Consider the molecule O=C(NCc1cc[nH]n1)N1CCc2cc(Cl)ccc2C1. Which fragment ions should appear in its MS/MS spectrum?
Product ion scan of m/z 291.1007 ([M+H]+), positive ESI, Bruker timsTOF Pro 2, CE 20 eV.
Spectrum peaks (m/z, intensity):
peak_mz  I(rel)  annotation
168.0584  999  C9H11ClN+
194.0374  254  C10H9ClNO+
124.0514  135  C5H6N3O+
81.0459  106  C4H5N2+
291.1014  79  C14H16ClN4O+
211.0640  42  C10H12ClN2O+
151.0316  26  C9H8Cl+
CCS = 169.0
